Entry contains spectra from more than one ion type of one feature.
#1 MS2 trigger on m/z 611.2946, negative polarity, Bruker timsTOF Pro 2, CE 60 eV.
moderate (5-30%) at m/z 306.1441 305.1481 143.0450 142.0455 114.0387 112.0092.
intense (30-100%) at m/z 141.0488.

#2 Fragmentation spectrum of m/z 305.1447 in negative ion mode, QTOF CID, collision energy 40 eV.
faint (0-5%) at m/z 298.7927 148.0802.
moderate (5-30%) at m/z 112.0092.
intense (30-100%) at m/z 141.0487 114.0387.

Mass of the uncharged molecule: 306.1509 from 611.2946 as [2M-H]-, 306.1520 from 305.1447 as [M-H]-.
{"formula": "C15H22N4OS", "fragments": "from the [2M-H]- precursor, 142.0455 C5H8N3S-; 141.0488 C6H9N2S-; 114.0387 C5H8NS-; 112.0092 C4H4N2S-", "name": "1-[(4-cyanocyclohexyl)methyl]-3-(4-ethyl-5-methyl-1,3-thiazol-2-yl)urea", "smiles": "CCc1nc(NC(=O)NCC2CCC(C#N)CC2)sc1C"}
